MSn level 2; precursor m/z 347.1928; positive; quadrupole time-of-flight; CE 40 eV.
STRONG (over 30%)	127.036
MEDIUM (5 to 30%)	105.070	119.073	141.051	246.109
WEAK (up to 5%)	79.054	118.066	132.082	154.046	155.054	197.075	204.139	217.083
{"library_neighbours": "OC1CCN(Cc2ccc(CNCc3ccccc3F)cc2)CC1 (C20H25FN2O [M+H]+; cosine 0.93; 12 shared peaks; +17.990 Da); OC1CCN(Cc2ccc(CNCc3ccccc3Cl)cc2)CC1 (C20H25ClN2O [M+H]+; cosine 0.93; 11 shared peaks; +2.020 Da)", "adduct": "[M+H]+", "formula": "C20H24F2N2O", "fragments": "246.109 C15H14F2N+, 127.036 C7H5F2+, 105.070 C8H9+", "smiles": "c1cc(F)cc(F)c1CNCc1ccc(CN2CCC(O)CC2)cc1"}
